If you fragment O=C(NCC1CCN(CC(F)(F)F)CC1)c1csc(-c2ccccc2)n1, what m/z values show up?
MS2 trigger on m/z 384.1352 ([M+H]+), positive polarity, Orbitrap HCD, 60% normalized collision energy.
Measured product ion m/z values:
above 30% of base peak: [180.0992 [C8H13F3N+] 206.0268]
5-30%: [69.0695 [C5H9+] 160.0212 [C9H6NS+] 112.0365 [C3H5F3N+] 126.0521 [C4H7F3N+] 188.0163 [C10H6NOS+] 138.0522 [C5H7F3N+] 81.0695 [C6H9+] 187.0322 [C10H7N2S+]]
below 5%: [178.0835 [C8H11F3N+] 152.0677 [C6H9F3N+] 116.0490 79.0539 [C6H7+] 110.0207 [C3H3F3N+] 56.9791]
